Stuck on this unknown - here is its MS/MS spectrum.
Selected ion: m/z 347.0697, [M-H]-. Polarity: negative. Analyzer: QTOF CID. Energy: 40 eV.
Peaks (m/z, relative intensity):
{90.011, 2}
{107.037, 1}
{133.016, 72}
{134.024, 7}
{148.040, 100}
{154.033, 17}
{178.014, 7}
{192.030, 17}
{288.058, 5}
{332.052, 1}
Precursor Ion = C16H15N2O5S-
Formula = C16H16N2O5S
Smiles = COc1cc(C(=O)O)ccc1NC(=O)c1cnc(C2CCCO2)s1
